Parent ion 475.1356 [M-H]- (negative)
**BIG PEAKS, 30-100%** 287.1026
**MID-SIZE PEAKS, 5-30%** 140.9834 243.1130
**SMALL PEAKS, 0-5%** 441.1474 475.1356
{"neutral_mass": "476.1440", "formula": "C23H28N2O5S2", "fragments": "441.1474 C23H25N2O5S-; 287.1026 C15H15N2O4-; 243.1130 C14H15N2O2-; 140.9834 C6H5S2-", "class": "Carboxylic acids and derivatives / Amino acids, peptides, and analogues", "smiles": "CCOC(=O)C(CCc1ccccc1)NC1CSC(c2cccs2)CN(CC(=O)O)C1=O", "name": "Temocapril", "instrument": "Orbitrap ID-X", "collision_energy": "15% (normalized)"}
